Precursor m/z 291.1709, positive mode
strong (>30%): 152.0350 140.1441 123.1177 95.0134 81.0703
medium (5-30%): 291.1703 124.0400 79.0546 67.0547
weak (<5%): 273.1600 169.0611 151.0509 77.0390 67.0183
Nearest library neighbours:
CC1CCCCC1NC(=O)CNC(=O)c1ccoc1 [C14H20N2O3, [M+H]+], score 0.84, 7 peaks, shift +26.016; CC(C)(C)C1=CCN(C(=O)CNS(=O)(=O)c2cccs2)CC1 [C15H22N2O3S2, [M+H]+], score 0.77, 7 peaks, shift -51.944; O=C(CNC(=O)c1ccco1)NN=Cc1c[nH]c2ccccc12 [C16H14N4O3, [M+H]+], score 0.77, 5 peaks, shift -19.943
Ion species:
[M+H]+
What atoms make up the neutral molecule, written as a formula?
C16H22N2O3
Calculated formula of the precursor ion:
C16H23N2O3+
Annotated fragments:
140.1441 C9H18N+, 95.0134 C5H3O2+, 81.0703 C6H9+
What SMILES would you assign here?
CC(NC(=O)CNC(=O)c1ccoc1)C1CC2CCC1C2
MS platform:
Bruker timsTOF Pro 2
Which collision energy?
20/40/60 eV combined
CCS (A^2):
173.9
